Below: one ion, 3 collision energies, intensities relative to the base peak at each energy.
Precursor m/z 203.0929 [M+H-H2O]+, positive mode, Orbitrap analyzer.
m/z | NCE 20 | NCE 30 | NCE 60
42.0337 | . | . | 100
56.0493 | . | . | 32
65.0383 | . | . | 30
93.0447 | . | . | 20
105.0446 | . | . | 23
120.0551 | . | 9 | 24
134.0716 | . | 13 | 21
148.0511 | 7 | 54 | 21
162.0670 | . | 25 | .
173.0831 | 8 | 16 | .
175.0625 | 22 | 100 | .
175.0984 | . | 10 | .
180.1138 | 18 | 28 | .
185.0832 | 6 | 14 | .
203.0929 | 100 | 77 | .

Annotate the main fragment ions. 185.0832 C10H9N4+, 175.0984 C9H11N4+, 175.0625 C8H7N4O+, 173.0831 C9H9N4+, 93.0447 C5H5N2+. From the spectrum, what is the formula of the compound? C10H12N4O2. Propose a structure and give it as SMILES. CCn1cc(-c2nn(C)cc2C(=O)O)cn1.
